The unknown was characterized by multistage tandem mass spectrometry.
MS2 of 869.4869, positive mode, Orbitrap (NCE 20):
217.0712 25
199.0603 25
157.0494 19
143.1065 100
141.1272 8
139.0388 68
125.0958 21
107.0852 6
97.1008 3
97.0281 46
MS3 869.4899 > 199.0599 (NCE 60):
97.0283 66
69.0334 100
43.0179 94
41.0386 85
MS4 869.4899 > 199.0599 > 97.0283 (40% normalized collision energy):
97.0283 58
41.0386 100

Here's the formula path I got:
C45H73O16+ -(C36H62O11)-> C9H11O5+ -(C4H6O3)-> C5H5O2+
{"adduct": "[M+H]+", "formula": "C45H72O16", "smiles": "CC(=O)OC1COC(OC2CCC34CC35CCC3(C)C(C6(C)CCC(C(C)(C)O)O6)C(O)CC3(C)C5CC(OC3OC(CO)C(O)C(O)C3O)C4C2(C)C)C(OC(C)=O)C1O", "name": "Isoastragaloside I", "main_genus": "Astragalus"}
